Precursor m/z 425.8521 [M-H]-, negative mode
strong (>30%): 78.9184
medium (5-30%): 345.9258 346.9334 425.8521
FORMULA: C15H8Br2ClNO2
DIAGNOSTIC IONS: 78.9184 = bromide
RDBE: 11
SMILES: O=C1Nc2ccc(Cl)cc2C1=Cc1cc(Br)c(O)c(Br)c1
INSTRUMENT: Orbitrap ID-X
COLLISION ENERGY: NCE 45
